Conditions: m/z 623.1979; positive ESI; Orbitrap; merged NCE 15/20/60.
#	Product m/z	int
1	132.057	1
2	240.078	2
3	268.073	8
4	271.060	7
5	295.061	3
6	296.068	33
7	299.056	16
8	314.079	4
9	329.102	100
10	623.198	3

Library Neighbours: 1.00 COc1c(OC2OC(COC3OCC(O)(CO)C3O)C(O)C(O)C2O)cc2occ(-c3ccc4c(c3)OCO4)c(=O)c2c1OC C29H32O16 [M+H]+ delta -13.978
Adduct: [M+H]+
Formula: C29H34O15
Smiles: COc1ccc(-c2coc3c(OC)c(OC)cc(OC4OC(CO)C(O)C(O)C4OC4OCC(O)C(O)C4O)c3c2=O)cc1
